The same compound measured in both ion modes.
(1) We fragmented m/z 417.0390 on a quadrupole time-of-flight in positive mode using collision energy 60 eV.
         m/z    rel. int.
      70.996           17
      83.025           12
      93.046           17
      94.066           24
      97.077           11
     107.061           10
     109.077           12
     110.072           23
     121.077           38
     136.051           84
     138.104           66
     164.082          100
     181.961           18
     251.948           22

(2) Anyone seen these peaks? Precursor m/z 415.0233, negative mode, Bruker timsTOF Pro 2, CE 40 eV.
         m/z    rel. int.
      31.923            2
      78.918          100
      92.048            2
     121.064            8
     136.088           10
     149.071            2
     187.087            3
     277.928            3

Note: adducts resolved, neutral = 416.0317 from 417.0390 as [M+H]+, 416.0306 from 415.0233 as [M-H]-.
1. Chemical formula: C18H17BrN4OS
2. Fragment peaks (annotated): from the [M+H]+ precursor, 164.082 C8H10N3O+; 138.104 C7H12N3+; 136.051 C6H6N3O+; 121.077 C7H9N2+; 110.072 C5H8N3+
3. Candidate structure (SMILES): Cn1nc2c(c1NC(=O)Cc1csc(-c3cccc(Br)c3)n1)CCC2
